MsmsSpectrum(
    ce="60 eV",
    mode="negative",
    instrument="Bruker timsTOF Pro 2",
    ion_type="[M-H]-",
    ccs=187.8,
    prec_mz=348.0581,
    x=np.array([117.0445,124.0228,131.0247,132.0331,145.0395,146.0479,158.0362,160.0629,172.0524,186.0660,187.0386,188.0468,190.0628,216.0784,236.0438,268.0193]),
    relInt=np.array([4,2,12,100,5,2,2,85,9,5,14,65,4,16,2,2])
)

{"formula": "C16H16ClN3O2S", "groups": "amide; benzene ring; thiophene; imidazole; aryl chloride", "smiles": "CCn1c(=O)[nH]c2cc(C(=O)N(C)Cc3ccc(Cl)s3)ccc21"}
